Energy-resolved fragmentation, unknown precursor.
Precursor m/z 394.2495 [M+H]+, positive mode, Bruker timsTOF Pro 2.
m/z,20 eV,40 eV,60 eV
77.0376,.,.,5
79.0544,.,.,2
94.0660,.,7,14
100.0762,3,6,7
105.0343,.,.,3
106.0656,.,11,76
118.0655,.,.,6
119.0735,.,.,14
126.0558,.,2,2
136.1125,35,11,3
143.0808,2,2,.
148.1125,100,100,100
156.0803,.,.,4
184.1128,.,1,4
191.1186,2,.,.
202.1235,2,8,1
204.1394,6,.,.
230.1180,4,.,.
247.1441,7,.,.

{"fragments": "148.1125 C10H14N+; 136.1125 C9H14N+; 119.0735 C8H9N+; 106.0656 C7H8N+; 94.0660 C6H8N+", "formula": "C24H31N3O2", "smiles": "CCCNc1ccc(CNC(=O)N2CCCC3OC(c4ccccc4)CC32)cc1"}
